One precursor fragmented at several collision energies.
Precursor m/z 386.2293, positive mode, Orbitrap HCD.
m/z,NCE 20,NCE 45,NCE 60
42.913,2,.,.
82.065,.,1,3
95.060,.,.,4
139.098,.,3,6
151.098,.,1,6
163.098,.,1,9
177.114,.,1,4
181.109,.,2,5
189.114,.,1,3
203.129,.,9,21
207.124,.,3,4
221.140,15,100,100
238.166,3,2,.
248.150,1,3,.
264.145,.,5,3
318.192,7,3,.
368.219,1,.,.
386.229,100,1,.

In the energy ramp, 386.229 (C19H28N7O2+) starts as the base peak and 221.140 (C11H17N4O+) ends as it.
Question: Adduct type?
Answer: [M+H]+
Question: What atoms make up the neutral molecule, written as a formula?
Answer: C19H27N7O2
Question: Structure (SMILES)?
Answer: CN(C)c1cc(N2CC(O)CC2CNC(=O)C2CC(n3ccnc3)C2)ncn1
